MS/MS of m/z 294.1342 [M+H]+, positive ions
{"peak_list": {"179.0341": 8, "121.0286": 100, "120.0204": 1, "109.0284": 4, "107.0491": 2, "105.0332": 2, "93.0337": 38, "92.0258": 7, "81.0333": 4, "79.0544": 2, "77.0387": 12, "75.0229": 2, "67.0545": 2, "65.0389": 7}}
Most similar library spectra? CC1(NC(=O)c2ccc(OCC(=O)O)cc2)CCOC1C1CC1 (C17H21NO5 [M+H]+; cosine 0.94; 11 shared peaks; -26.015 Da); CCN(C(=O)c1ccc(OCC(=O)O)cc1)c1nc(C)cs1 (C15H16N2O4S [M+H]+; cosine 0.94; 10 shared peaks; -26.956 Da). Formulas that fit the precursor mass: C15H19NO5 (+2.0 ppm), C13H21F2NO2S (+2.8 ppm), C10H20ClN5O3 (+5.0 ppm), C6H18F3N7OS (+8.0 ppm), C15H20ClN3O (-8.8 ppm); 22 CHNOPSFCl formulas within 10 ppm. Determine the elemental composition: C15H19NO5. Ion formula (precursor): C15H20NO5+. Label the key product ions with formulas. 179.0341 C9H7O4+, 121.0286 C7H5O2+, 93.0337 C6H5O+, 77.0387 C6H5+, 65.0389 C5H5+. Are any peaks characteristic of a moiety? 77.0387 = phenyl. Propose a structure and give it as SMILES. COC1CCCC1NC(=O)c1ccc(OCC(=O)O)cc1. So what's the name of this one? rac-2-(4-{[(1R,2R)-2-methoxycyclopentyl]carbamoyl}phenoxy)acetic acid. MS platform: Bruker timsTOF Pro 2. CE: 60 eV. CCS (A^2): 170.8.
